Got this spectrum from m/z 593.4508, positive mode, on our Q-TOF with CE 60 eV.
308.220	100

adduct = [2M+Na]+
formula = C16H31NO3
fragments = 308.220 C16H31NNaO3+
